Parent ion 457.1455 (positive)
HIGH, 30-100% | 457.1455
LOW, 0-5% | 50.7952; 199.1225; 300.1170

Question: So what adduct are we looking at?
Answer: [M+H]+
Question: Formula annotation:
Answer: C23H25ClN4O2S
Question: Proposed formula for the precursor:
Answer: C23H26ClN4O2S+
Question: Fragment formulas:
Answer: 300.1170 C16H18N3OS+
Question: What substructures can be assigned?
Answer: amide, methoxy, tertiary amine, thioether, benzene ring, piperidine, aryl chloride
Question: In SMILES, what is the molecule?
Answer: COc1ccc(NC(=O)CSC2=NC3(CCN(C)CC3)N=C2c2ccccc2)cc1Cl
Question: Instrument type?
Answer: Orbitrap ID-X
Question: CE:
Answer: 20% (normalized)
